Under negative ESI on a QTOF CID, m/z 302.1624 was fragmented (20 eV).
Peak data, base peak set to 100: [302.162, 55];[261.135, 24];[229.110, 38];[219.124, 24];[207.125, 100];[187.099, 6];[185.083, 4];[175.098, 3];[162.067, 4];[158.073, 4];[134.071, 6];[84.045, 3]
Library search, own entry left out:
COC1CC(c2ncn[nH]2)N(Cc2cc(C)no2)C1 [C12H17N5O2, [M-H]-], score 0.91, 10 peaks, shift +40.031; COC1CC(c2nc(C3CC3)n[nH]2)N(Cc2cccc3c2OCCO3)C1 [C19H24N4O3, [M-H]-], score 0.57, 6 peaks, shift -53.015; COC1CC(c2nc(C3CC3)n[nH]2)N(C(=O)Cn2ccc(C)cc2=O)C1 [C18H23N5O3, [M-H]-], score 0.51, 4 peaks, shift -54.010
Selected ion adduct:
[M-H]-
So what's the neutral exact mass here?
303.1695
Formulas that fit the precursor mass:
C15H21N5O2 (+0.5 ppm), C12H25ClF3N3 (+2.5 ppm), C12H22FN5O3 (-3.3 ppm), C10H21F4N5O (+4.8 ppm); 14 CHNOPSFCl formulas within 10 ppm
Molecular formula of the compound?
C15H21N5O2
Fragment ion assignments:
261.135 C13H17N4O2-; 229.110 C12H13N4O-; 219.124 C11H15N4O-; 207.125 C10H15N4O-; 187.099 C10H11N4-; 185.083 C10H9N4-; 162.067 C8H8N3O-; 134.071 C7H8N3-
Functional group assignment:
methoxy; tertiary amine; pyrrolidine
Tentative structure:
COC1CC(c2nc(C3CC3)n[nH]2)N(Cc2cc(C)no2)C1
